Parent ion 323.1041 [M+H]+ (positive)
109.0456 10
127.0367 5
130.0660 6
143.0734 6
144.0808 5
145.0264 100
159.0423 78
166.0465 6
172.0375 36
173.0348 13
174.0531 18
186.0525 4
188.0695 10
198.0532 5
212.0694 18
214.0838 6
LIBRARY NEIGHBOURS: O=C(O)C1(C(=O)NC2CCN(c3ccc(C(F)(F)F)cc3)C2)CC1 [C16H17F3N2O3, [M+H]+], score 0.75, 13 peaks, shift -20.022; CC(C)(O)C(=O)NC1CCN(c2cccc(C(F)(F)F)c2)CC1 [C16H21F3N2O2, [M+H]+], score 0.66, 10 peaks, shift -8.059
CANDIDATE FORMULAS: C13H17F3N2O2S (+1.7 ppm), C11H19F4O4P (+3.5 ppm), C9H17F3N2O7 (-6.1 ppm), C15H18ClF3O2 (+6.5 ppm); 70 CHNOPSFCl formulas within 10 ppm
FORMULA: C13H17F3N2O2S
PRECURSOR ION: C13H18F3N2O2S+
FRAGMENTS: 212.0694 C11H9F3N+; 174.0531 C8H7F3N+; 172.0375 C8H5F3N+; 159.0423 C8H6F3+; 145.0264 C7H4F3+
RDBE: 5
SMILES: CCS(=O)(=O)NC1CCN(c2ccc(C(F)(F)F)cc2)C1
INSTRUMENT: Bruker timsTOF Pro 2
COLLISION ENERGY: 60 eV
CCS: 168.1
